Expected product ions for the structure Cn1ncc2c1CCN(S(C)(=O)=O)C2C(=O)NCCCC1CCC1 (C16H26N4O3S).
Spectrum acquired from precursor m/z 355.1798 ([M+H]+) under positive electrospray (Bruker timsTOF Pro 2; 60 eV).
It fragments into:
# mz	Rel. Int.	Ion
214.065	7
204.150	3	C12H18N3+
136.088	100	C7H10N3+
134.072	19	C7H8N3+
121.077	4	C7H9N2+
119.061	4	C7H7N2+
109.077	93	C6H9N2+
108.069	3	C6H8N2+
107.061	5	C6H7N2+
82.066	4	C5H8N+
81.046	2	C4H5N2+
80.051	4	C5H6N+
Ion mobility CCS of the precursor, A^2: 192.6
